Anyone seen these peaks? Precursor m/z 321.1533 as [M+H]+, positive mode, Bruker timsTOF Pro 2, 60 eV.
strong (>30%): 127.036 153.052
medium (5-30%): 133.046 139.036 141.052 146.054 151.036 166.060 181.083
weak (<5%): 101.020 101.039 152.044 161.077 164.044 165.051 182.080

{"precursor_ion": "C16H19F2N4O+", "formula": "C16H18F2N4O", "smiles": "O=C(CCn1ccnn1)N1CCC(c2cccc(F)c2F)CC1"}
